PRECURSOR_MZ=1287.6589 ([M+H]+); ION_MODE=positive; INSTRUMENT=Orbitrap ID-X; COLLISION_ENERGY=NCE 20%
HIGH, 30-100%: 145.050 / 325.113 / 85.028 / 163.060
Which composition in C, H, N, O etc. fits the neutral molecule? C60H102O29. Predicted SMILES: CC(CCC(OC1OC(COC2OC(CO)C(O)C(O)C2O)C(O)C(O)C1OC1OC(CO)C(O)C(O)C1O)C(C)(C)O)C1CCC2(C)C3CC=C4C(CCC(OC5OC(COC6OC(CO)C(O)C(O)C6O)C(O)C(O)C5O)C4(C)C)C3(C)C(O)CC12C. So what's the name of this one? Mogroside V. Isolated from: Siraitia grosvenorii, Siraitia siamensis.
